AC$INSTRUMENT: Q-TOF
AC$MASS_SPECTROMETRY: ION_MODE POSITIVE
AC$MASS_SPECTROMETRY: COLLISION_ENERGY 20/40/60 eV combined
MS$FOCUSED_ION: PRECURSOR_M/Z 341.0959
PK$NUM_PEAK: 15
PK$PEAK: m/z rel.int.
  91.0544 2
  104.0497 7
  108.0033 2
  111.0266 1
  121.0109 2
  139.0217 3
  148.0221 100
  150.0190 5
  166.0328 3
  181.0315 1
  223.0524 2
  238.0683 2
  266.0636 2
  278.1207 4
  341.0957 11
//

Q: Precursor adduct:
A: [M+H]+
Q: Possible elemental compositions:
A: C10H18ClFN6O2S (+0.5 ppm), C18H16N2O3S (+1.4 ppm), C23H13FO2 (-3.9 ppm), C14H16N2O8 (-6.0 ppm); 96 CHNOPSFCl formulas within 10 ppm
Q: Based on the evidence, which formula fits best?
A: C18H16N2O3S
Q: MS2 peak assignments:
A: 148.0221 C8H6NS+; 104.0497 C7H6N+
Q: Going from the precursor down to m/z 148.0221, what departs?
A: C10H11NO3
Q: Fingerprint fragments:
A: 91.0544 = benzyl/tropylium
Q: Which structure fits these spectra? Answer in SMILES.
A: O=C(Cc1ccccc1)NCC(=O)OCc1nc2ccccc2s1
